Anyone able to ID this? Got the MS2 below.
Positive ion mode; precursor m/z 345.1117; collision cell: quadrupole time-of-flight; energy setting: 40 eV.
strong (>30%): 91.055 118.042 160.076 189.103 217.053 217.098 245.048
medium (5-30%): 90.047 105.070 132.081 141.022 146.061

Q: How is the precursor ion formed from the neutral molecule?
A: [M+H]+
Q: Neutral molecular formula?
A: C17H17ClN4O2
Q: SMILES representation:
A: O=C1CN(C(=O)c2ccc(CNc3ncccc3Cl)cc2)CCN1
